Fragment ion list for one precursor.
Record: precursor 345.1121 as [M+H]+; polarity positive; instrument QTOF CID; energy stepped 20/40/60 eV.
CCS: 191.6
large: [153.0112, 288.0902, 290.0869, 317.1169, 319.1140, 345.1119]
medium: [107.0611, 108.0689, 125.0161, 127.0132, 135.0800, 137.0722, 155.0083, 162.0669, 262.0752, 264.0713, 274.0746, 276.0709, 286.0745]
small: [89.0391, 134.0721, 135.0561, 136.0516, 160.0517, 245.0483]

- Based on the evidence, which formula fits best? C17H17ClN4O2
- SMILES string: Cc1c(Cl)cccc1C(=O)Nc1ccc(N2CCNC(=O)C2)nc1
- Compound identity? 3-chloro-2-methyl-N-[6-(3-oxopiperazin-1-yl)pyridin-3-yl]benzamide
